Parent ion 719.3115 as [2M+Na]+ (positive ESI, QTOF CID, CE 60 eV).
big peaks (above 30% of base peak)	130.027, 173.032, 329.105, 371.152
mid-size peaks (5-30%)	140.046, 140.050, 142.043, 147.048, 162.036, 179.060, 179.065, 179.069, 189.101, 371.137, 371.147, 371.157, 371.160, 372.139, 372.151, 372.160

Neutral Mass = 348.1620
Formula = C17H24N4O2S
Fragments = 189.101 C9H14N2NaO+, 162.036 C7H9NNaS+, 130.027 C6H5NNaO+
Smiles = Cc1cnc(C(C)(C)NC(=O)NCc2cccnc2OC(C)C)s1
Name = 3-[2-(5-methyl-1,3-thiazol-2-yl)propan-2-yl]-1-{[2-(propan-2-yloxy)pyridin-3-yl]methyl}urea
